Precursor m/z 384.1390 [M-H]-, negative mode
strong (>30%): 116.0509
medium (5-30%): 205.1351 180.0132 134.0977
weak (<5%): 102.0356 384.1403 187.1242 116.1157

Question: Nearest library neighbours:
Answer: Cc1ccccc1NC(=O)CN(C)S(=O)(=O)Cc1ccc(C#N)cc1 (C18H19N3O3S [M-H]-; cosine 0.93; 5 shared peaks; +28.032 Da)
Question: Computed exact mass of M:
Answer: 385.1460
Question: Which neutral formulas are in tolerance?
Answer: C20H23N3O3S (+0.7 ppm), C12H22ClF6N5 (-1.3 ppm), C16H27F3NO2PS (+2.7 ppm), C15H29FNO5PS (-6.6 ppm), C13H28N3O6PS (+6.8 ppm); 103 CHNOPSFCl formulas within 10 ppm
Question: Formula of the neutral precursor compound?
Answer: C20H23N3O3S
Question: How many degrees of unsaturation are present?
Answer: 11
Question: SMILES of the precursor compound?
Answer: c1(C#N)ccc(CS(=O)(=O)N(C)CC(=O)Nc2c(C)cc(C)cc2C)cc1
Question: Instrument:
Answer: Bruker timsTOF Pro 2
Question: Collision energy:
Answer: 20/40/60 eV combined
Question: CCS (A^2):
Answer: 192.5
